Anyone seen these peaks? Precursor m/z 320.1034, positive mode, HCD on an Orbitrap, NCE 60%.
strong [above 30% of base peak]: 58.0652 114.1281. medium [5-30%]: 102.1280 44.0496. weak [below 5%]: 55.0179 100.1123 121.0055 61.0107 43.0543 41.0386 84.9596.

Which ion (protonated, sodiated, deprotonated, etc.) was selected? [M+H]+
Proposed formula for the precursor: C9H24NO7P2+
Give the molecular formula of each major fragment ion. 114.1281 C7H16N+; 102.1280 C6H16N+; 58.0652 C3H8N+
Note: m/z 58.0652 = C3H8N+
Formula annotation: C9H23NO7P2
Structure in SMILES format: CCCCCN(C)CCC(O)(P(=O)(O)O)P(=O)(O)O
Compound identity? Ibandronic Acid
